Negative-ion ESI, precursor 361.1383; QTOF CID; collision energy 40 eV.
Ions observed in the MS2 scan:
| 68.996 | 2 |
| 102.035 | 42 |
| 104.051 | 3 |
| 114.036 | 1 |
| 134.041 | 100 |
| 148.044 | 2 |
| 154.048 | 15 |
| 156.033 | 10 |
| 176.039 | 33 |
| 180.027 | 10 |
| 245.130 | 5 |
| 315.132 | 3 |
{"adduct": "[M+HCOO]-", "neutral_mass": "316.1399", "precursor_ion": "C16H20F3N2O4-", "fragments": "180.027 C9H4F2NO-, 176.039 C9H5FN2O-, 154.048 C8H6F2N-, 134.041 C8H5FN-, 102.035 C7H4N-", "formula": "C15H19F3N2O2", "rdbe": "6", "groups": "urea; benzene ring; trifluoromethyl", "smiles": "CC1(NC(=O)NC(c2ccccc2)C(F)(F)F)CCOCC1"}
